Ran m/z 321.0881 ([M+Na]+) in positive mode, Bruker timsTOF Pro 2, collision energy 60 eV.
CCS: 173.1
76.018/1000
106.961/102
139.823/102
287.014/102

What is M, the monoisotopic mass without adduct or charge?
298.0987
Suggest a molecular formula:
C13H18N2O4S
Formula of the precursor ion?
C13H18N2NaO4S+
RDBE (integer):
6
What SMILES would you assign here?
O=C(O)C1CCC(CNS(=O)(=O)c2cccnc2)CC1
